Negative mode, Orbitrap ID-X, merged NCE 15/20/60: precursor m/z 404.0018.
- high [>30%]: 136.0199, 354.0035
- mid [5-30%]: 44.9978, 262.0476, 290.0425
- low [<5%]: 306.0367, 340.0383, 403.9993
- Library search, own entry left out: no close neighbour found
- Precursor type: [M-H]-
- Which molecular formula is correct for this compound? C16H8F5NO4S
- Which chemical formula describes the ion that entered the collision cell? C16H7F5NO4S-
- Fragment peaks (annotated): 290.0425 C15H7F3NO2-, 262.0476 C14H7F3NO-, 136.0199 C7H3FNO-
- Assign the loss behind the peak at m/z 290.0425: CF2O2S
- Identify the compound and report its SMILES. N#Cc1cc(F)cc(Oc2ccc3c(c2C(F)F)C(O)C(F)(F)S3(=O)=O)c1
- Can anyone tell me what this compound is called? HIF-2alpha-IN-1
